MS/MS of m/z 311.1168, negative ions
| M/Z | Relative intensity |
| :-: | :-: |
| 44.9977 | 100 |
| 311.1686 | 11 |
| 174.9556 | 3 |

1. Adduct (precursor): [M+HCOO]-
2. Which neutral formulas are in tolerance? C14H19ClN2O (0.0 ppm), C11H22O5S (-0.7 ppm), C9H16F2N4O3 (-1.7 ppm), C10H20FN2O3P (-3.6 ppm), C11H20ClFN2O2 (-4.3 ppm); 8 CHNOPSFCl formulas within 5 ppm
3. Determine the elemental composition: C14H19ClN2O
4. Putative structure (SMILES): O=C(NCCc1cccc(Cl)c1)NCC1CCC1
5. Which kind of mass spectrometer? Orbitrap ID-X
6. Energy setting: NCE 20
